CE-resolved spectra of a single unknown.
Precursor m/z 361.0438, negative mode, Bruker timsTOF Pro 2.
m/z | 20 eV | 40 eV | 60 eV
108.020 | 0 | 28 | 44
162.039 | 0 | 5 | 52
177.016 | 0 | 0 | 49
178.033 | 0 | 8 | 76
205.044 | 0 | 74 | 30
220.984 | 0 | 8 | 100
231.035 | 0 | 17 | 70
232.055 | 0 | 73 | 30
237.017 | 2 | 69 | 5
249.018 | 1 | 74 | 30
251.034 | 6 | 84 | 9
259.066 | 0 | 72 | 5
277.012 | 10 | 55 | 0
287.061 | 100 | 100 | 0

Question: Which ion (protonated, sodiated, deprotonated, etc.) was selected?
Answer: [M-H]-
Question: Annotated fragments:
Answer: 277.012 C12H9N2O2S2-; 251.034 C11H11N2OS2-; 249.018 C11H9N2OS2-; 237.017 C10H9N2OS2-; 220.984 C9H5N2OS2-; 205.044 C10H9N2OS-
Question: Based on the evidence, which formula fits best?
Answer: C15H14N4O3S2
Question: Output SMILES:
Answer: O=C(CSc1nc2sc3c(c2c(=O)[nH]1)CCCC3)Nc1ccon1
